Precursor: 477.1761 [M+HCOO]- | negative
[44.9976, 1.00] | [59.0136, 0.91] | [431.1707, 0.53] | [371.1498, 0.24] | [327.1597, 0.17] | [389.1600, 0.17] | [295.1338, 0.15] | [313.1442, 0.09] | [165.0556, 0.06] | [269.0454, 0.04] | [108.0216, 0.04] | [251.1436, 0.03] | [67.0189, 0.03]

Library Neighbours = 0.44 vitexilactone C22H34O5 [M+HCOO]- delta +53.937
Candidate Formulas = C17H29FN6O2S2 (+0.4 ppm), C23H28O8 (-1.2 ppm), C12H30ClN8O5P (+3.2 ppm); 86 CHNOPSFCl formulas within 5 ppm
Formula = C23H28O8
Fragments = 431.1707 C23H27O8-; 371.1498 C21H23O6-; 327.1597 C20H23O4-; 59.0136 C2H3O2-; 44.9976 CHO2-
Class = Lipids and lipid-like molecules / Prenol lipids
Np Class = Terpenoids; Diterpenoids
Name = Salvinorin A
Smiles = C1(C(=O)OC)CC(OC(C)=O)C(=O)C2C1(C)CCC1C(=O)OC(c3ccoc3)CC12C
Reported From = Salvia divinorum
Instrument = Orbitrap ID-X, MSn scans merged into one pseudo-MS2
Collision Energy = stepped or merged NCE 15/20/40/60
